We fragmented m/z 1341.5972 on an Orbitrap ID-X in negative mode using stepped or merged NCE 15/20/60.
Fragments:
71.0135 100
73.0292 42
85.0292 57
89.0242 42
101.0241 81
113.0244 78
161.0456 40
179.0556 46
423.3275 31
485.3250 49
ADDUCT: [M+HCOO]-
FORMULA: C60H96O30
FRAGMENTS: 179.0556 C6H11O6-, 113.0244 C5H5O3-, 101.0241 C4H5O3-, 85.0292 C4H5O2-, 71.0135 C3H3O2-
CLASS: Lipids and lipid-like molecules > Prenol lipids > Terpene glycosides
SMILES: CC1(C)CCC2(C(=O)OC3OC(COC4OC(CO)C(O)C(O)C4OC4OC(CO)C(O)C(O)C4O)C(O)C(OC4OC(CO)C(O)C(O)C4O)C3O)CCC3(C)C(=CCC4C5(C)CCC(O)C(C)(C(=O)OC6OC(CO)C(O)C(O)C6O)C5CCC43C)C2C1
